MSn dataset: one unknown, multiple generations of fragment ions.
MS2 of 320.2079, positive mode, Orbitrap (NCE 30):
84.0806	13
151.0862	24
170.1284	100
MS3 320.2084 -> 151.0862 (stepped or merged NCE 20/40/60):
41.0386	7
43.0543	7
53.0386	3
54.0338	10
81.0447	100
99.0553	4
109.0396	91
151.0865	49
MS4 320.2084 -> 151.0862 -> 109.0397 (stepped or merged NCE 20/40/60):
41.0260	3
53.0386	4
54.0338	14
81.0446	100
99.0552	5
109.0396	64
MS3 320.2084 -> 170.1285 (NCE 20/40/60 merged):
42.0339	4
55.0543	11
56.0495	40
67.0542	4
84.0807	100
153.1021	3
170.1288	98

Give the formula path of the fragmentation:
C16H26N5O2+ -(C8H15N3O)-> C8H11N2O+ -(C3H6)-> C5H5N2O+
C16H26N5O2+ -(C8H10N2O)-> C8H16N3O+
ADDUCT: [M+H]+
FORMULA: C16H25N5O2
SMILES: CC(C)n1ccc(CC(=O)N2CCCC(N3CCNC3=O)C2)n1
